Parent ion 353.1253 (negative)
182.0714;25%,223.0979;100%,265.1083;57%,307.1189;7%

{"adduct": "[M+HCOO]-", "neutral_mass": "308.1273", "candidate_formulas": "C17H16N4O2 (-0.7 ppm), C17H24OS2 (+0.8 ppm), C12H17ClN8 (+2.0 ppm), C16H20O6 (+3.6 ppm), C10H13FN10O (+4.3 ppm); 20 CHNOPSFCl formulas within 5 ppm", "formula": "C17H16N4O2", "fragments": "307.1189 C17H15N4O2-, 265.1083 C15H13N4O-", "neutral_losses": "CH2O2 (formic acid from the adduct) to 307.1189", "groups": "amide, benzene ring, imidazole", "smiles": "n1c(-c2cc(NC(C)=O)cc(NC(C)=O)c2)[nH]c2ccccc12", "instrument": "Orbitrap ID-X", "collision_energy": "NCE 60%"}
